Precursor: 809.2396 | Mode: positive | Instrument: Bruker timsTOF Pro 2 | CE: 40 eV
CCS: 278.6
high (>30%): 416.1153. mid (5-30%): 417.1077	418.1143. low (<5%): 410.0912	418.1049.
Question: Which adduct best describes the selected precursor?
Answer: [2M+Na]+
Question: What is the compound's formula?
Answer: C20H19N5O2S
